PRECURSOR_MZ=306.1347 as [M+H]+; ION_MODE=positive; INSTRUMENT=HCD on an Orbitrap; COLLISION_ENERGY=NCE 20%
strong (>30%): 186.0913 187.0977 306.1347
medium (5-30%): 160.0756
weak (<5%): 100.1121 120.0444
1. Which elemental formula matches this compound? C17H15N5O
2. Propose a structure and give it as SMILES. N#Cc1nccnc1N1CCCC(c2nc3ccccc3o2)C1
